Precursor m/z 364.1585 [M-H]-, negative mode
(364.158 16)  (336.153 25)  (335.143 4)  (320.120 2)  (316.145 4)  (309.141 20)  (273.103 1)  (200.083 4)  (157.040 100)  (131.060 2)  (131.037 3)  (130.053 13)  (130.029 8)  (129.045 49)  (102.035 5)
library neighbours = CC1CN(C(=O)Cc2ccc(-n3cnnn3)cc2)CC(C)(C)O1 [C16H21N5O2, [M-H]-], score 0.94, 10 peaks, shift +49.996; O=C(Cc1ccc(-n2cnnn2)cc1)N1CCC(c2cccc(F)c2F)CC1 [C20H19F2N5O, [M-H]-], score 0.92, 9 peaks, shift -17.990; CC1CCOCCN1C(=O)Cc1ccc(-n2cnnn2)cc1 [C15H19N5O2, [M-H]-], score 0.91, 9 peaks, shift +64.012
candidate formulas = C12H22ClF2N9 (+0.8 ppm), C20H20FN5O (+1.6 ppm), C14H27F4NO3S (+2.7 ppm), C22H23NO4 (+8.4 ppm), C12H21F2N7O4 (+9.5 ppm); 59 CHNOPSFCl formulas within 10 ppm
formula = C20H20FN5O
precursor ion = C20H19FN5O-
smiles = CC1(c2cccc(F)c2)CCN(C(=O)Cc2ccc(-n3cnnn3)cc2)C1
name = 1-[3-(3-fluorophenyl)-3-methylpyrrolidin-1-yl]-2-[4-(1H-1,2,3,4-tetrazol-1-yl)phenyl]ethan-1-one
instrument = Bruker timsTOF Pro 2
collision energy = stepped 20/40/60 eV
ccs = 197.3
